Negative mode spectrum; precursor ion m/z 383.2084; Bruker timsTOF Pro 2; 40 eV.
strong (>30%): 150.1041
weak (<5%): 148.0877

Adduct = [M+HCOO]-
Neutral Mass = 338.2107
Formula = C20H26N4O
Fragments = 150.1041 C8H12N3-
Rdbe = 10
Smiles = O=C(NC(c1ccccc1)C1CCC1)N1CCC(c2c[nH]cn2)CC1
